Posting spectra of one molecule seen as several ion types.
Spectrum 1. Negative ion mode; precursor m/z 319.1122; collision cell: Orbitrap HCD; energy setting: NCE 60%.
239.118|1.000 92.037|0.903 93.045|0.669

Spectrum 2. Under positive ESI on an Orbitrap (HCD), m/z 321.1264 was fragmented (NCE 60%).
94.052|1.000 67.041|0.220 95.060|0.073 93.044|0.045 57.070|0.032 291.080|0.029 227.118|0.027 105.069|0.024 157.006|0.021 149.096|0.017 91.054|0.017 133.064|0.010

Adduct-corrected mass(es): 320.1195 from 319.1122 as [M-H]-, 320.1191 from 321.1264 as [M+H]+.
Formula	C16H20N2O3S
Fragments	from the [M+H]+ precursor, 95.060 C5H7N2+; 94.052 C5H6N2+; 93.044 C5H5N2+; 57.070 C4H9+
Smiles	c1ccncc1NS(=O)(=O)c1cc(C(C)(C)C)ccc1OC
